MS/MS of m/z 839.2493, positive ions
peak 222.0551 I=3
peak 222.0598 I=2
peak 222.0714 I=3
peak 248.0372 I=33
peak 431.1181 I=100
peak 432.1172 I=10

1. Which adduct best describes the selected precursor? [2M+Na]+
2. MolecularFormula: C18H24N4O3S2
3. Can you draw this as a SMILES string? C(CNC(=O)Nc1nnc(C2CCCCC2)s1)S(=O)(=O)Cc1ccccc1
4. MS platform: Bruker timsTOF Pro 2
5. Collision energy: stepped 20/40/60 eV
6. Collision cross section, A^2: 278.6
